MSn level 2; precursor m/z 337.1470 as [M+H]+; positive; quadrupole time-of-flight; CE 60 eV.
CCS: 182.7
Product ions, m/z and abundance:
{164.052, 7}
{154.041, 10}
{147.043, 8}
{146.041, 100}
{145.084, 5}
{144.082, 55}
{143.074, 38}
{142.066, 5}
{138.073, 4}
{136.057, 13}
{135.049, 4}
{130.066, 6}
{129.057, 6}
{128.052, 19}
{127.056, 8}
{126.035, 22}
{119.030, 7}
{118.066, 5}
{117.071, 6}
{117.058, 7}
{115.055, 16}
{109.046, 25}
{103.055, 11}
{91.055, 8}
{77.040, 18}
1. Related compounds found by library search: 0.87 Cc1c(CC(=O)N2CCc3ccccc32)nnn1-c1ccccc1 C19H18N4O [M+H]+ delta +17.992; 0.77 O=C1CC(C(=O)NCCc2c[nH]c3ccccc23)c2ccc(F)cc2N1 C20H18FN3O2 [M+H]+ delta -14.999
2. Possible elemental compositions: C15H25FO5S (-2.8 ppm), C19H17FN4O (+3.2 ppm), C15H23ClF2N2O2 (-5.6 ppm); 56 CHNOPSFCl formulas within 10 ppm
3. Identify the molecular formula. C19H17FN4O
4. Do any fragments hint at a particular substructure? 109.046 = fluorobenzyl
5. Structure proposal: c12cc(F)ccc1CCN2C(=O)Cc1nnn(-c2ccccc2)c1C
